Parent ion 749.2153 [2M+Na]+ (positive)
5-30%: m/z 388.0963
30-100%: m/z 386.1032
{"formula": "C18H21NO5S", "instrument": "Bruker timsTOF Pro 2", "collision_energy": "20 eV", "ccs": "270.1"}
